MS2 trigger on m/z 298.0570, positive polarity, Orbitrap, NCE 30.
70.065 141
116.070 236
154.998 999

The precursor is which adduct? [M+H]+. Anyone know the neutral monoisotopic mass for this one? 297.0493. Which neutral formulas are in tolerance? C13H15NO3S2 (+1.3 ppm), C10H16FNO4S2 (-2.5 ppm), C9H16Cl2F3NO2 (-4.4 ppm); 26 CHNOPSFCl formulas within 5 ppm. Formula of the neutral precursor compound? C13H15NO3S2. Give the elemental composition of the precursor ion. C13H16NO3S2+. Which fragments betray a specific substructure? 70.065 = pyrrolinium (proline/pyrrolidine immonium). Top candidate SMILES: O=C(O)C1CCCN1C(=O)C1SCCc2sccc21.
